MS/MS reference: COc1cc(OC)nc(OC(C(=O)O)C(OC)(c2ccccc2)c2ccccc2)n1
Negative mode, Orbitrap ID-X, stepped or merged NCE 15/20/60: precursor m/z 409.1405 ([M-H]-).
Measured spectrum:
tall [> 30 %] | 65.998, 195.081 [C14H11O-], 333.123 [C20H17N2O3-]
medium [5–30 %] | 41.998, 75.008 [C2H3O3-], 80.014, 124.027 [C5H4N2O2-], 155.046 [C6H7N2O3-]
short [≤ 5 %] | 167.086 [C13H11-], 243.092, 303.113 [C19H15N2O2-], 319.108 [C19H15N2O3-]
